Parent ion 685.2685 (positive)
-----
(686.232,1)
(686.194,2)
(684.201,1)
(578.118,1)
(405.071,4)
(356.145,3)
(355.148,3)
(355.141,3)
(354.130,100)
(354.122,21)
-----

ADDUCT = [2M+Na]+
FORMULA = C16H20F3NO3
PRECURSOR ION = C32H40F6N2NaO6+
INSTRUMENT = Bruker timsTOF Pro 2
COLLISION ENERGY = 20 eV
CCS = 244.8
